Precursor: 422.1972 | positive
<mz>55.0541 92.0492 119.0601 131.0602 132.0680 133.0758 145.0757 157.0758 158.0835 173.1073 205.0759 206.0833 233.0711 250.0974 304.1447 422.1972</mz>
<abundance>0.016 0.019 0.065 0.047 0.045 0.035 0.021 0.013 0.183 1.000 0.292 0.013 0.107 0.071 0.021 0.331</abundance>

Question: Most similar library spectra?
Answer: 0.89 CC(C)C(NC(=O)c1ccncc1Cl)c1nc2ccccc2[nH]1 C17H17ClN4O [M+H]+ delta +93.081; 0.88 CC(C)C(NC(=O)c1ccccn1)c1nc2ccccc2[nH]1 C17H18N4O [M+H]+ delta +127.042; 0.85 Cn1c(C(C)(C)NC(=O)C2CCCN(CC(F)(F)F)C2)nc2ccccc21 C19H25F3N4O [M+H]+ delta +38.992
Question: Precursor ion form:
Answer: [M+H]+
Question: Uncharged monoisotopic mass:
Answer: 421.1903
Question: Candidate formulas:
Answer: C26H23N5O (-0.8 ppm), C23H24FN5O2 (-3.5 ppm), C17H29ClF5N3O (-4.8 ppm); 57 CHNOPSFCl formulas within 5 ppm
Question: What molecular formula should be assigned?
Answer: C26H23N5O
Question: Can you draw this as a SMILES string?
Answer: CC(C)C(NC(=O)c1cc(-c2cccnc2)nc2ccccc12)c1nc2ccccc2[nH]1
Question: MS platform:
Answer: Orbitrap ID-X
Question: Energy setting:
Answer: NCE 20/30/45/60 merged
